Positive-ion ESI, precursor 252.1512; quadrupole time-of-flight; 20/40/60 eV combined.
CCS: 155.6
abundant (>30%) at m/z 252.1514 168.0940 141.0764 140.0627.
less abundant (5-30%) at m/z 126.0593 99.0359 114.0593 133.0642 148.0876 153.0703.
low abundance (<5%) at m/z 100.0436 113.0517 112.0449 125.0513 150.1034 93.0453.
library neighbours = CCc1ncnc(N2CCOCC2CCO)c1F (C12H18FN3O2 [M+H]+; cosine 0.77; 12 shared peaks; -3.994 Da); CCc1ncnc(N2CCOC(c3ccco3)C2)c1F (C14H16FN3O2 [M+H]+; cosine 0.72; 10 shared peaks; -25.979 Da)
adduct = [M+H]+
formula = C13H18FN3O
fragments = 168.0940 C8H11FN3+, 140.0627 C6H7FN3+, 126.0593 C6H7FN2+, 113.0517 C5H6FN2+, 99.0359 C4H4FN2+
rdbe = 6
groups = morpholine, pyrimidine, aryl fluoride
smiles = CCc1ncnc(N2CCOCC2C2CC2)c1F
